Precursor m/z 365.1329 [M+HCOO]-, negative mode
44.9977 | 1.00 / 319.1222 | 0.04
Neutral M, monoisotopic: 320.1336
Provide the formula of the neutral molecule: C17H18F2N2O2
Molecular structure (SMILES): COC(CNC(=O)NCc1ccc(F)cc1)c1cccc(F)c1
Instrument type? Orbitrap ID-X
Energy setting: NCE 15%
